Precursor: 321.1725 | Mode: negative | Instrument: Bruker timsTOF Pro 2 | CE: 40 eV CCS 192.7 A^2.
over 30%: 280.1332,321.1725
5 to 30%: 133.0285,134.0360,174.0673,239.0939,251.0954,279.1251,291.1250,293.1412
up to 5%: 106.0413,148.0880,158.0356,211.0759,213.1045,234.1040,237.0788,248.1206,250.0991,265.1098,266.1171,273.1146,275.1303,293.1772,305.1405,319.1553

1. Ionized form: [M-H]-
2. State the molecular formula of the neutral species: C19H22N4O
3. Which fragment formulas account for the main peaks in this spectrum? 280.1332 C16H16N4O-; 279.1251 C16H15N4O-; 251.0954 C14H11N4O-
4. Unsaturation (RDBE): 11
5. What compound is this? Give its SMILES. O=C(Nc1cnc(CC2CC2)nc1)c1cccc(N2CCCC2)c1
